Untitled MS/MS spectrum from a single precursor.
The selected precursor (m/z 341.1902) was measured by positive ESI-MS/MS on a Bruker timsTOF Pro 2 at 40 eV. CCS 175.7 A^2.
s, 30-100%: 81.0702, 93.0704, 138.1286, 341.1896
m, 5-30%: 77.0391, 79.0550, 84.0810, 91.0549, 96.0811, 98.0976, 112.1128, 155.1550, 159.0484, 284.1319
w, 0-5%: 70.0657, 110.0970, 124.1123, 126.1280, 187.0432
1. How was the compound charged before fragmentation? [M+H]+
2. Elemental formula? C17H28N2O3S
3. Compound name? N-[(1-cyclopropylpiperidin-2-yl)methyl]-6,6-dioxo-6lambda6-thiaspiro[2.5]octane-1-carboxamide
4. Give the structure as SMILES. C1C(C(=O)NCC2CCCCN2C2CC2)C12CCS(=O)(=O)CC2
